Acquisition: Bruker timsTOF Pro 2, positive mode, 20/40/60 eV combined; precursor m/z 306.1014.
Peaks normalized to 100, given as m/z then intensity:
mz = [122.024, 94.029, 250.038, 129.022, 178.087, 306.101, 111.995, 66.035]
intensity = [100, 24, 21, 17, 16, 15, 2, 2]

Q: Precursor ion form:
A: [M+H]+
Q: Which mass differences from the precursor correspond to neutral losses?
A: C4H8 (butene) to 250.038
Q: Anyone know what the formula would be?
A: C15H16ClN3O2
Q: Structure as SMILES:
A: CC(C)COc1ncccc1C(=O)Nc1ncccc1Cl
